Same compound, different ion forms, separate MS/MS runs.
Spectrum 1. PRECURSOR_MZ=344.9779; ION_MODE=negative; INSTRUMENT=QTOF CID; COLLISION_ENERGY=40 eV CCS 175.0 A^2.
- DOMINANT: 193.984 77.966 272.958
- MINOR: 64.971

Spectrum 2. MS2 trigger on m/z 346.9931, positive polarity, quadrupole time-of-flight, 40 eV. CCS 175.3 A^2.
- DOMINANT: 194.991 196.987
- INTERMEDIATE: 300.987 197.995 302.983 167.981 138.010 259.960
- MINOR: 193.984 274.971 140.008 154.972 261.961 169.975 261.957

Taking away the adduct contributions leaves 345.9852 from 344.9779 as [M-H]-, 345.9858 from 346.9931 as [M+H]+.
Formula: C12H11ClN2O4S2
Assign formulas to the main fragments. from the [M-H]- precursor, 272.958 C9H6ClN2O2S2-; 193.984 C9H5ClNS-; 77.966 NO2S-
Propose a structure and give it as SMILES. CC(NS(=O)(=O)c1csc(-c2ccc(Cl)cc2)n1)C(=O)O
Record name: (2R)-2-[2-(4-chlorophenyl)-1,3-thiazole-4-sulfonamido]propanoic acid
